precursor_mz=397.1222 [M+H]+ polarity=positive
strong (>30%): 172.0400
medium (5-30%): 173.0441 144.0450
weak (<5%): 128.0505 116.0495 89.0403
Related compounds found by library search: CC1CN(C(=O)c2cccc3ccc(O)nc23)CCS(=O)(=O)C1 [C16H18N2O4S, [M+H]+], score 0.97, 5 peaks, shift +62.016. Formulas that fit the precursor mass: C17H23ClF2O6 (-0.5 ppm), C21H20N2O4S (+1.4 ppm), C24H16F4O (+3.0 ppm); 181 CHNOPSFCl formulas within 10 ppm. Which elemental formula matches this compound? C21H20N2O4S. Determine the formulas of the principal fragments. 172.0400 C10H6NO2+; 144.0450 C9H6NO+; 116.0495 C8H6N+. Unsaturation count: 13. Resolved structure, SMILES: O=C(Nc1cccc(S(=O)(=O)C2CCCC2)c1)c1c[nH]c2ccccc2c1=O. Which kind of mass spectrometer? Bruker timsTOF Pro 2. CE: 40 eV. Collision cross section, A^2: 189.6.
